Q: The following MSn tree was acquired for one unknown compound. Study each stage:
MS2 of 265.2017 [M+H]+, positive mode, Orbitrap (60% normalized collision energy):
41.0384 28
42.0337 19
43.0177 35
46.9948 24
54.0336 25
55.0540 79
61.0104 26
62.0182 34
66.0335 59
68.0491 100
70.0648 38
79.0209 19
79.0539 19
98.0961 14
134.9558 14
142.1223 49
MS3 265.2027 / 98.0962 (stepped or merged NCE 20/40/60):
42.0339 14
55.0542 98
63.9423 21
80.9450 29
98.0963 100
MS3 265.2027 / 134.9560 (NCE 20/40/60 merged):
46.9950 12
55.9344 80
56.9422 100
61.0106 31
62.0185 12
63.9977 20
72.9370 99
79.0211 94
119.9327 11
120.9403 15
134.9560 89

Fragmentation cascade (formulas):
C14H25N4O+, minus C8H13N3O gives C6H12N+
{"formula": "C14H24N4O", "smiles": "CC1(Cn2cc(CNC3CCCCC3)nn2)COC1"}
